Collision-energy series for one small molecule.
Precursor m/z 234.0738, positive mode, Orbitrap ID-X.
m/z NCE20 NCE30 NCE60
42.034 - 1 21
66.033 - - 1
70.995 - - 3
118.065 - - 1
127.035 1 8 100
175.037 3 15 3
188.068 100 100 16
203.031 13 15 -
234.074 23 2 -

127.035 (C7H5F2+) becomes the base peak at high energy, while 188.068 (C9H9F3N+) holds that role at low energy.
- How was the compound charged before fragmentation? [M+H]+
- Fragment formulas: 203.031 C9H6F3O2+, 188.068 C9H9F3N+, 175.037 C8H6F3O+, 127.035 C7H5F2+, 42.034 C2H4N+
- Give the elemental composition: C10H10F3NO2
- Deduced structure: CNC(C(=O)O)c1ccc(C(F)(F)F)cc1
